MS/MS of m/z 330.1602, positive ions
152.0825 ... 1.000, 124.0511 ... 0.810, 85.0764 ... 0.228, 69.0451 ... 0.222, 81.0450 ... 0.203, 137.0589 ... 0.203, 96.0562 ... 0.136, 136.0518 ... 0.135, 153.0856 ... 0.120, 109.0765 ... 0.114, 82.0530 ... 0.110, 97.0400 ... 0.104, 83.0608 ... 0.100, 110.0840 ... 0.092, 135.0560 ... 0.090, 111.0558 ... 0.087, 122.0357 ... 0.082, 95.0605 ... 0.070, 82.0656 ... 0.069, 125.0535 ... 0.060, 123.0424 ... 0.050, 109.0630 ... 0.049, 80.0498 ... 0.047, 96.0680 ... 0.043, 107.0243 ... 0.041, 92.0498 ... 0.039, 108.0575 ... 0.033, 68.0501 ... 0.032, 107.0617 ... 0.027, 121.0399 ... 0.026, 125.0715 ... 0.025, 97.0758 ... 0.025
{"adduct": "[M+H]+", "neutral_mass": "329.1522", "candidate_formulas": "C10H24FN5O4S (-1.2 ppm), C15H24ClF4N (-1.3 ppm), C8H18F3N9O2 (-1.9 ppm), C13H23N5O3S (+2.3 ppm), C18H23N3OS (-9.9 ppm); 41 CHNOPSFCl formulas within 10 ppm", "formula": "C13H23N5O3S", "smiles": "CCc1nn(C)cc1NC(=O)N1CCN(S(=O)(=O)CC)CC1", "name": "4-(ethanesulfonyl)-N-(3-ethyl-1-methyl-1H-pyrazol-4-yl)piperazine-1-carboxamide", "instrument": "Bruker timsTOF Pro 2", "collision_energy": "60 eV", "ccs": "174.8"}
